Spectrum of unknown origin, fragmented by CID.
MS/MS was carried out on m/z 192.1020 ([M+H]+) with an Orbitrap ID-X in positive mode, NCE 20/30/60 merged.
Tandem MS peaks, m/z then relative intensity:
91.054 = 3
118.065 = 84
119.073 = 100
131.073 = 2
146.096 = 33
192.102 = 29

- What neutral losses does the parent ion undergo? CH2O2 (formic acid (or H2O + CO)) to 146.096; C3H6O2 (C3H6O2 (methyl acetate or propionic acid)) to 118.065
- Anyone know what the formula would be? C11H13NO2
- Connectivity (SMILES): CC(C(=O)O)N1CCc2ccccc21
